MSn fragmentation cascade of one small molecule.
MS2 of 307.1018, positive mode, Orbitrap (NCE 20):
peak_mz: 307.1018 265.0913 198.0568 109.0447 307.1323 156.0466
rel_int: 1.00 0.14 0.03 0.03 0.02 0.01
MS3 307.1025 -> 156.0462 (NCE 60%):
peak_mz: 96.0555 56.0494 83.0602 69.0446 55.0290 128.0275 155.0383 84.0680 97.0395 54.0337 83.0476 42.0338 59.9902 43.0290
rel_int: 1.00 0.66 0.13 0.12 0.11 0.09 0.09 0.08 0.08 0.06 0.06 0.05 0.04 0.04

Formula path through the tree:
C14H16FN4OS+ -(C9H8FO)-> C5H8N4S+
What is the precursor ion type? [M+H]+
Top-ranked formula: C14H15FN4OS
Structure, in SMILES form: c1cc(CSc2nnc3n2CCCN3C(C)=O)ccc1F
